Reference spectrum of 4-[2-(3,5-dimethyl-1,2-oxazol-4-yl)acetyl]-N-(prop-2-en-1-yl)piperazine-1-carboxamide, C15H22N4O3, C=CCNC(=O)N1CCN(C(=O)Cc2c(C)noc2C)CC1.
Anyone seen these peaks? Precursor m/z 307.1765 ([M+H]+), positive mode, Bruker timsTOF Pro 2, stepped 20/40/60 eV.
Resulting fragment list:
LOW: 181.0977 [C9H13N2O2+], 138.0553 [C7H8NO2+]. MID: 110.0607 [C6H8NO+], 113.0718 [C5H9N2O+], 307.1779 [C15H23N4O3+], 250.1198 [C12H16N3O3+]. HIGH: 224.1400 [C11H18N3O2+], 87.0920 [C4H11N2+].
Ion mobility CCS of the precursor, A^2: 166.2
